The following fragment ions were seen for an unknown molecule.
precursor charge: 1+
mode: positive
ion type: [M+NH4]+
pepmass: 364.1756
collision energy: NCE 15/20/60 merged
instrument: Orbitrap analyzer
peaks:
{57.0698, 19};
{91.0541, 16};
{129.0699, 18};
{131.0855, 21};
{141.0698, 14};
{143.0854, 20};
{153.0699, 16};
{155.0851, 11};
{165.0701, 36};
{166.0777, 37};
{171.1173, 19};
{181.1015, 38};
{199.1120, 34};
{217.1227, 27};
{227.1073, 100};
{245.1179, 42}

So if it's [M+NH4]+, the molecule itself is 364.1756 - 18.0338 = 346.1418 Da.
The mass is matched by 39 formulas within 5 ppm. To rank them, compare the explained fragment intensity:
C19H22O6 +0.4 ppm, 92%
C10H16F2N10O2 -2.3 ppm, 91%
C20H18N4O2 -3.5 ppm, 91%
Anyone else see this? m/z 245.1179 fits C15H17O3+ from C19H22O6 but nothing from C20H18N4O2.
On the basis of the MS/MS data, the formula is C19H22O6 (+0.4 ppm; 9 rings and double bonds).
The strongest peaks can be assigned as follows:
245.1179 C15H17O3+, loss of C4H9NO3
227.1073 C15H15O2+, loss of C4H11NO4
217.1227 C14H17O2+, loss of C5H9NO4
199.1120 C14H15O+, loss of C5H11NO5
181.1015 C14H13+, loss of C5H13NO6
166.0777 C13H10+, loss of C6H16NO6
165.0701 C13H9+, loss of C6H17NO6
143.0854 C11H11+, loss of C8H15NO6
131.0855 C10H11+, loss of C9H15NO6
Cleaved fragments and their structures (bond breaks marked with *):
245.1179 *C1CC(=C)C2CC(O)C(=C)C2C2OC(=O)C(=C)C12
227.1073 *C1CC2C(=C)CC(*)C3C(=C)C(=O)OC3C2C1=C
From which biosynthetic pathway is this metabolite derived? Terpenoids > Sesquiterpenoids > Guaiane sesquiterpenoids
The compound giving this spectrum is Cynaropicrin, C19H22O6, SMILES C1(=C)C(=O)OC2C1C(OC(=O)C(=C)CO)CC(=C)C1CC(O)C(=C)C12.
